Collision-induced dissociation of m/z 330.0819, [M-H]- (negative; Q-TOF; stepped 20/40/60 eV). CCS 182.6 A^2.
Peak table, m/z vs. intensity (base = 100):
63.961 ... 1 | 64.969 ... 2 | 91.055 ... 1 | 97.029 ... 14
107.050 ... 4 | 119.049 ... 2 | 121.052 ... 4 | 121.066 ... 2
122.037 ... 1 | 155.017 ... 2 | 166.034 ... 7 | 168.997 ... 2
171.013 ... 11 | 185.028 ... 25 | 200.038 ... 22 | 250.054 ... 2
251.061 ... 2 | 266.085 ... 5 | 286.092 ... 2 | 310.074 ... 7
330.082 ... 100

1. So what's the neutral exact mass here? 331.0890
2. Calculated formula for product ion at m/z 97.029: C5H5O2-
3. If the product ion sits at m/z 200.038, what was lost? C6H7FO2
4. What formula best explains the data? C14H18FNO5S
5. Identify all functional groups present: carboxylic acid; methoxy; sulfonamide; benzene ring; pyrrolidine
6. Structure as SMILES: COc1ccc(C)cc1S(=O)(=O)N1CCC(C(F)C(=O)O)C1
7. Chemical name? 2-fluoro-2-[1-(2-methoxy-5-methylbenzenesulfonyl)pyrrolidin-3-yl]acetic acid
